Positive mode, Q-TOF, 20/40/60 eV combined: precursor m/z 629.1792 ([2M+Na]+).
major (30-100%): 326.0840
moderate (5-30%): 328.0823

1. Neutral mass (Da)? 303.0941
2. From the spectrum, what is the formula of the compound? C13H18FNO4S
